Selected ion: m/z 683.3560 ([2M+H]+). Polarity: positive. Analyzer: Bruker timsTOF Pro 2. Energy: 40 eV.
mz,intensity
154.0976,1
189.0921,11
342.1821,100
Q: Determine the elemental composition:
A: C19H23N3O3
Q: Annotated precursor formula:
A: C38H47N6O6+
Q: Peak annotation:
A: 342.1821 C19H24N3O3+; 189.0921 C12H13O2+
Q: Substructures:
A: amide; methoxy; benzene ring; furan; pyrazole
Q: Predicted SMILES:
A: COc1ccc2oc(C(C)NC(=O)Cc3c(C)n[nH]c3C)c(C)c2c1
